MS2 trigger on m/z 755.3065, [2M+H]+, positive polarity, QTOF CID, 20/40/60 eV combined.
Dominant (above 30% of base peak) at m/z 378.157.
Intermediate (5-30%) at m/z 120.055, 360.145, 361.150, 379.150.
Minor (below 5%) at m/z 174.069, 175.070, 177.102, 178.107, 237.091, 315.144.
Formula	C20H19N5O3
Fragments	378.157 C20H20N5O3+; 360.145 C20H18N5O2+; 120.055 C6H6N3+
Rdbe	14
Smiles	n1c(-c2ccccn2)noc1CCC(=O)Nc1ccc2c(c1)CCCC(=O)N2
